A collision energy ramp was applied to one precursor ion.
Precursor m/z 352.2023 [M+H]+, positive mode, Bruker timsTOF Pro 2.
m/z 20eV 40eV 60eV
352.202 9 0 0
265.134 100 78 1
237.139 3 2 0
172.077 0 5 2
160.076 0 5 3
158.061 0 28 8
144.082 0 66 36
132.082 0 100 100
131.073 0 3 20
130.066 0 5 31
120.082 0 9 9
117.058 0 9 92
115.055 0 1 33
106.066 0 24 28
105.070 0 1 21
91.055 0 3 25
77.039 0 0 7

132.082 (C9H10N+) becomes the base peak at high energy, while 265.134 (C17H17N2O+) holds that role at low energy.
fragments: 265.134 C17H17N2O+, 158.061 C10H8NO+, 144.082 C10H10N+, 132.082 C9H10N+, 131.073 C9H9N+, 130.066 C9H8N+, 117.058 C8H7N+, 115.055 C9H7+
formula: C21H25N3O2
smiles: C1CN(Cc2ccccc2NC2CCN(c3ccccc3)C2=O)CCO1
name: 3-({2-[(morpholin-4-yl)methyl]phenyl}amino)-1-phenylpyrrolidin-2-one
